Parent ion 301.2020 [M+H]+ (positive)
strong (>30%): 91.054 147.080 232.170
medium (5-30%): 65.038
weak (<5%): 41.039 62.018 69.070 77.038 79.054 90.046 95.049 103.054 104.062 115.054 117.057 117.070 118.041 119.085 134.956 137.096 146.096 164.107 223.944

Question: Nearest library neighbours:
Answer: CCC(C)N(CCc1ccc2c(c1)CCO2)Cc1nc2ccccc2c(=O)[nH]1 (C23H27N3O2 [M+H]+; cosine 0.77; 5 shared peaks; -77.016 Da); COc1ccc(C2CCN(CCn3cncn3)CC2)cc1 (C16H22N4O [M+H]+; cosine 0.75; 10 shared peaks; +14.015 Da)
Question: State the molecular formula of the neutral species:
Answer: C17H24N4O
Question: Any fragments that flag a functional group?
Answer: 91.054 = benzyl/tropylium, 77.038 = phenyl
Question: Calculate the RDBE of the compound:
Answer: 8
Question: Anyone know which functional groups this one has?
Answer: amide, benzene ring
Question: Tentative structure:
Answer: CCCc1ccc(C(=O)NC(Cn2ccnn2)C(C)C)cc1
Question: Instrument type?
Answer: Orbitrap ID-X, MSn scans merged into one pseudo-MS2
Question: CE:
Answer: NCE 15/20/40/60 merged
